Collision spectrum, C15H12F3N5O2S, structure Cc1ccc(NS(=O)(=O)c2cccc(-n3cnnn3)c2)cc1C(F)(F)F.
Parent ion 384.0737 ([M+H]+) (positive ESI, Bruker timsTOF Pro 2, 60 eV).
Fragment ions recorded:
'90.035','10'
'106.066','11' C7H8N+
'117.045','12'
'118.053','33'
'119.061','33'
'127.036','100' C7H5F2+
'174.053','17' C8H7F3N+
'175.060','13'
